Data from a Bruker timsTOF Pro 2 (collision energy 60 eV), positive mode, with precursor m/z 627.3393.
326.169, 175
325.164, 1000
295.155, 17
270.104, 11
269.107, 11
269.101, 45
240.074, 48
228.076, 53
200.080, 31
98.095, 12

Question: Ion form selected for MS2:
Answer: [2M+Na]+
Question: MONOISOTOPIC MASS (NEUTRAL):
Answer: 302.1743
Question: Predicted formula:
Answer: C16H22N4O2
Question: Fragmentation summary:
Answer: 325.164 C16H22N4NaO2+, 269.101 C12H14N4NaO2+, 240.074 C11H11N3NaO2+, 228.076 C12H10N3O2+, 200.080 C9H11N3NaO+
Question: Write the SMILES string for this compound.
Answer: Cc1ccc(-c2n[nH]c(NC(=O)CN3CC(C)(C)C3)c2C)o1
